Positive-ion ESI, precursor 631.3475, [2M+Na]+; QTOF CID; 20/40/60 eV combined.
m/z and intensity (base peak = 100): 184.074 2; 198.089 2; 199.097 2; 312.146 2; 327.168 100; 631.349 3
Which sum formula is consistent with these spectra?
C17H24N2O3
What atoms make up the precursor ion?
C34H48N4NaO6+
Main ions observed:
327.168 C17H24N2NaO3+
What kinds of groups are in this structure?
amide, methoxy, aniline nitrogen, benzene ring, morpholine
State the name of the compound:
2-(8-methoxy-5-methyl-1,2,3,4-tetrahydroquinolin-1-yl)-1-(morpholin-4-yl)ethan-1-one
Tentative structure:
COc1ccc(C)c2c1N(CC(=O)N1CCOCC1)CCC2
